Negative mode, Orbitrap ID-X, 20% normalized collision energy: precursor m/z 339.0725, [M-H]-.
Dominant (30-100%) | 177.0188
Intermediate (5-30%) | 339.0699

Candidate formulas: C15H16O9 (+1.0 ppm), C12H8F4N8 (-3.0 ppm), C15H18FN2O2PS (-3.8 ppm), C22H10F2N2 (-4.2 ppm), C20H12N4S (+4.4 ppm); 47 CHNOPSFCl formulas within 5 ppm
Proposed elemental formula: C15H16O9
Note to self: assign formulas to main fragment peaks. 177.0188 C9H5O4-
What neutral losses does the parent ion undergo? C6H10O5 (an anhydrohexose) to 177.0188
Biosynthetic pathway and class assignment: Shikimates and Phenylpropanoids / Coumarins / Simple coumarins
Annotated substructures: phenol, alcohol, glycoside, benzene ring
Chemical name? Daphnetin-8-glucoside
What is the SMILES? O=c1ccc2ccc(O)c(OC3OC(CO)C(O)C(O)C3O)c2o1
In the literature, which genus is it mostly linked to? Daphne
